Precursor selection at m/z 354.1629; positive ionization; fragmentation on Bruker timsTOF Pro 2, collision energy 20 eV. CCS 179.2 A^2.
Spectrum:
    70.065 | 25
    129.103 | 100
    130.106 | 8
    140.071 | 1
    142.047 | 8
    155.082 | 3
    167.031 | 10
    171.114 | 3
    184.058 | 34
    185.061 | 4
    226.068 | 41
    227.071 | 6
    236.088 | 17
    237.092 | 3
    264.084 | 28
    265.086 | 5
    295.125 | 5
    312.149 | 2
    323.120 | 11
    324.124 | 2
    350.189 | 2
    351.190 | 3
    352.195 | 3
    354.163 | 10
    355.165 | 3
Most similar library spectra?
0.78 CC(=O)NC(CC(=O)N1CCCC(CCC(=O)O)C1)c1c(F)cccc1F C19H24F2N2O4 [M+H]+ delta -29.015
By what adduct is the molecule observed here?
[M+H]+
Deduce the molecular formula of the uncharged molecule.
C17H21F2N3O3
Which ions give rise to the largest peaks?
264.084 C14H12F2NO2+; 226.068 C11H10F2NO2+; 184.058 C9H8F2NO+; 129.103 C6H13N2O+; 70.065 C4H8N+
Structure, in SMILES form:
CNC(=O)C1CCCN1C(=O)CC(NC(C)=O)c1c(F)cccc1F
Record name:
1-[3-(2,6-difluorophenyl)-3-acetamidopropanoyl]-N-methylpyrrolidine-2-carboxamide
